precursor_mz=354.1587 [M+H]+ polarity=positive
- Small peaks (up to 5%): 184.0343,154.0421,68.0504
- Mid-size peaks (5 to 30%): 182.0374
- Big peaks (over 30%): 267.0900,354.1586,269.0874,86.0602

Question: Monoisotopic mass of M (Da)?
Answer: 353.1506
Question: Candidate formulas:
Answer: C17H24ClN3O3 (+2.3 ppm), C13H22F3N5OS (+4.8 ppm), C10H21ClFN9O2 (+6.6 ppm), C14H28ClN3O3S (-7.3 ppm); 55 CHNOPSFCl formulas within 10 ppm
Question: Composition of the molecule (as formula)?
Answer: C17H24ClN3O3
Question: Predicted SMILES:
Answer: O=C(NCC(c1cccc(Cl)c1)N1CCOCC1)C1CC(O)CN1
Question: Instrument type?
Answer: Bruker timsTOF Pro 2
Question: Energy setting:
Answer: 20 eV
Question: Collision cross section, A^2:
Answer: 182.7
